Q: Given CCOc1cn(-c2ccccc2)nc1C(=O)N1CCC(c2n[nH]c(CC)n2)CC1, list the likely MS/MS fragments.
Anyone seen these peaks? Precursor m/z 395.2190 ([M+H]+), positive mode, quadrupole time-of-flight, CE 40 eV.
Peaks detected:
# Tall [> 30 %]
215.0821 / 197.0720
# Medium [5–30 %]
187.0511 / 187.0877 / 104.0502 / 160.0778
# Short [≤ 5 %]
159.0926 / 132.0819
Collision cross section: 203.8
